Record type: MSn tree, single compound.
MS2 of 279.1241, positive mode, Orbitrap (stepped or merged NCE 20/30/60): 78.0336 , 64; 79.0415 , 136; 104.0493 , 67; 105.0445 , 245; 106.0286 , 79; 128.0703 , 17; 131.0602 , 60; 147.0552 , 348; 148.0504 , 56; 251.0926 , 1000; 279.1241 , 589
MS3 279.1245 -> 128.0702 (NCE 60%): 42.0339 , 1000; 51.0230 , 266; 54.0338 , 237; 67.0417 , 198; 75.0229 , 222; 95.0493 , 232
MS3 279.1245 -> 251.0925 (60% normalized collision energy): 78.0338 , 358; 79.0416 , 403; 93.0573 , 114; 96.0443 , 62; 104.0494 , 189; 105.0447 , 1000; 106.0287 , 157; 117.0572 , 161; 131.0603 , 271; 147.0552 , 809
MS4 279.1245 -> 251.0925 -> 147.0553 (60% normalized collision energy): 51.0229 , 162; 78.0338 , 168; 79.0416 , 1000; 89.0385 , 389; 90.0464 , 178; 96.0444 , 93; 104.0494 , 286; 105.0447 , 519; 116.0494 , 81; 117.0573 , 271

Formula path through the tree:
C16H15N4O+ -(C2H4)-> C14H11N4O+
Note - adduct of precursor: [M+H]+. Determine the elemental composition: C16H14N4O. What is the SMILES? c1cc(-c2nc(C3(c4ccncc4)CCC3)no2)ccn1.
